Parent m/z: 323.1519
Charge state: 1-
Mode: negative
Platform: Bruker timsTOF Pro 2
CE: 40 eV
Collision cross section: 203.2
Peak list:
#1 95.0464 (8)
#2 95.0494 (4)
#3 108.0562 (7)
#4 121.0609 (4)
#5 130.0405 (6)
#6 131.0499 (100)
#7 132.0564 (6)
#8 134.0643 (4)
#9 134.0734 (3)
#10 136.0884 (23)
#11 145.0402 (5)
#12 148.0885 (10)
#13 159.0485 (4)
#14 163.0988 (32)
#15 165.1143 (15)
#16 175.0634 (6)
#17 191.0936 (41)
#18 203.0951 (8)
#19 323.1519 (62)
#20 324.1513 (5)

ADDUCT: [M-H]-
FORMULA: C18H20N4O2
SMILES: Cc1nc(C2CCCN(C(=O)c3cc4c(C)cccc4o3)C2)n[nH]1
